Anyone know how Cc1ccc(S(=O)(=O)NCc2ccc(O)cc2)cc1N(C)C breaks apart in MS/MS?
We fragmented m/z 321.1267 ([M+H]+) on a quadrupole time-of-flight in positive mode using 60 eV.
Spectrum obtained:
77.0389 = 61 [C6H5+], 79.0545 = 14 [C6H7+], 80.0499 = 14, 91.0546 = 40 [C7H7+]
93.0700 = 24 [C7H9+], 106.0655 = 66 [C7H8N+], 107.0494 = 85 [C7H7O+], 118.0655 = 24 [C8H8N+]
119.0729 = 22 [C8H9N+], 120.0812 = 100 [C8H10N+], 121.0764 = 73, 122.0606 = 62 [C7H8NO+]
135.0971 = 16, 185.0386 = 82, 199.0539 = 50 [C8H11N2O2S+], 200.0615 = 65 [C8H12N2O2S+]
